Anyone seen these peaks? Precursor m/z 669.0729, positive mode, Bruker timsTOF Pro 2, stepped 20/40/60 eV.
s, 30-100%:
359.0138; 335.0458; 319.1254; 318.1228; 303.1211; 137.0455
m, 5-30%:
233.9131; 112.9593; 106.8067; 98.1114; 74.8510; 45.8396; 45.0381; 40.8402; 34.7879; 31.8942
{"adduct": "[2M+H]+", "formula": "C15H15BrN2O2", "smiles": "Cc1ccc(Br)cc1CNC(=O)c1ccn(C)c(=O)c1"}
